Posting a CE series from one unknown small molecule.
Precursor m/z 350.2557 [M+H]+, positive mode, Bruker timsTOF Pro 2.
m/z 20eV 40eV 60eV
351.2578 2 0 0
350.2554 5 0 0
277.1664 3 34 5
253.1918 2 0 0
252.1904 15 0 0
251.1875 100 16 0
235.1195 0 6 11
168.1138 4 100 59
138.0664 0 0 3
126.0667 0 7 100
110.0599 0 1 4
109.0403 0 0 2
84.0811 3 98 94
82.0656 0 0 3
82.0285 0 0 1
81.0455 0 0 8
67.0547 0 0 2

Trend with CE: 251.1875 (C13H23N4O+) dominant early, 126.0667 (C5H8N3O+) dominant late.
fragments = 277.1664 C14H21N4O2+; 251.1875 C13H23N4O+; 235.1195 C11H15N4O2+; 168.1138 C8H14N3O+; 126.0667 C5H8N3O+; 84.0811 C5H10N+
formula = C18H31N5O2
smiles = c1(N(C)C(C)C)cnn(C2CCCN(C(=O)NC(C)(C)C)C2)c(=O)c1
